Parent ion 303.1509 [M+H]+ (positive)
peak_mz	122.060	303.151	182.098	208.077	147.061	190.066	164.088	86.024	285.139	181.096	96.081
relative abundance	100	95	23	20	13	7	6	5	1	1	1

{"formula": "C17H19FN2O2", "fragments": "208.077 C11H11FNO2+; 190.066 C11H9FNO+; 182.098 C10H13FNO+; 147.061 C10H8F+; 122.060 C7H8NO+", "smiles": "Cc1cc(C)c(C(=O)N2CC(O)CC2c2cccc(F)c2)[nH]1", "instrument": "Bruker timsTOF Pro 2", "collision_energy": "20 eV", "ccs": "165.4"}
